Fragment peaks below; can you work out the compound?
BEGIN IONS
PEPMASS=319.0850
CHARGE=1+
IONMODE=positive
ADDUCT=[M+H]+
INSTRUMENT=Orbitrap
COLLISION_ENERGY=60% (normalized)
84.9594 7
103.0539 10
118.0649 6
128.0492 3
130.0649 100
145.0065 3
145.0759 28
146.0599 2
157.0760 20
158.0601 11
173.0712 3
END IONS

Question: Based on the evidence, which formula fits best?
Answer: C14H14N4O3S
Question: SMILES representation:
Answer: Cn1cc(S(=O)(=O)NCc2cccnc2-c2ccco2)cn1
